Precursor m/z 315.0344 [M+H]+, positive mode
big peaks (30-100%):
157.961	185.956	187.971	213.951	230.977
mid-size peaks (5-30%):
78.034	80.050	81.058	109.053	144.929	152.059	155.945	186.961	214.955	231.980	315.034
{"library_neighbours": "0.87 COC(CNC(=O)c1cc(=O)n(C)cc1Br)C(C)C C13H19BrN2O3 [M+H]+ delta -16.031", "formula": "C12H15BrN2O3", "precursor_ion": "C12H16BrN2O3+", "fragments": "230.977 C7H8BrN2O2+; 213.951 C7H5BrNO2+; 187.971 C6H7BrNO+", "smiles": "Cn1cc(Br)c(C(=O)NC2CCCOC2)cc1=O", "instrument": "Bruker timsTOF Pro 2", "collision_energy": "40 eV", "ccs": "164.5"}
